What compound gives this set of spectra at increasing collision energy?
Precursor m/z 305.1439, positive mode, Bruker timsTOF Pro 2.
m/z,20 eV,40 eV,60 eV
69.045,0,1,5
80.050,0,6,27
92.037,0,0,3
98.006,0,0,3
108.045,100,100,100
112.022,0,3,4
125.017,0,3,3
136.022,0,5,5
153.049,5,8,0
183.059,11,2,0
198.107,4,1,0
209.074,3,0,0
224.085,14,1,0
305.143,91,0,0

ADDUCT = [M+H]+
FRAGMENTS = 224.085 C10H14N3OS+; 183.059 C8H11N2OS+; 108.045 C6H6NO+; 80.050 C5H6N+
FORMULA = C15H20N4OS
SMILES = C1(c2cnn(CC)c2)CSCCN1C(=O)c1c[nH]cc1C
NAME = 3-(1-ethyl-1H-pyrazol-4-yl)-4-(4-methyl-1H-pyrrole-3-carbonyl)thiomorpholine
